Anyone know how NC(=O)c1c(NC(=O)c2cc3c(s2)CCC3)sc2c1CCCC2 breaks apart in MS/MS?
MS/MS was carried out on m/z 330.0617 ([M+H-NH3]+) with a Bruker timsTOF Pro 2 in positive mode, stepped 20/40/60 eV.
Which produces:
**major (>30%)** 151.022	330.062
**moderate (5-30%)** 79.054	123.027	153.018
**minor (<5%)** 77.039
